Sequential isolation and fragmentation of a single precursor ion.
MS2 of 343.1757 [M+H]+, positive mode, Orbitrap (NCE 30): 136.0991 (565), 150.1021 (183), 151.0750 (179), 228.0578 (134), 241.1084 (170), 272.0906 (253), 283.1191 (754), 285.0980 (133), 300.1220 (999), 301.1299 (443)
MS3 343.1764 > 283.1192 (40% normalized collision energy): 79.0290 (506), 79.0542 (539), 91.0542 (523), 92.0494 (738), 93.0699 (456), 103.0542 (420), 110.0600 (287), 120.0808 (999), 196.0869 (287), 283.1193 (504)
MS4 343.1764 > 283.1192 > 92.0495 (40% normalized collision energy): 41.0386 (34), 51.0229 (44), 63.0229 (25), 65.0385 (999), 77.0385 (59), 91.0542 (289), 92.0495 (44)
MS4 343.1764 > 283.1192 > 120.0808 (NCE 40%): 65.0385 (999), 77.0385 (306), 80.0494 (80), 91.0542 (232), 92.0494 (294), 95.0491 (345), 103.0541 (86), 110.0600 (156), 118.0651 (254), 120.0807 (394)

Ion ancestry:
C18H23N4O3+ -(C3H8O)-> C15H15N4O2+ -(C9H9N3O2)-> C6H6N+
C18H23N4O3+ -(C3H8O)-> C15H15N4O2+ -(C7H5N3O2)-> C8H10N+
Formula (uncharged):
C18H22N4O3
Elucidated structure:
CCN(c1ccc(NC(=O)c2cnc(C(=O)OC)cn2)cc1)C(C)C
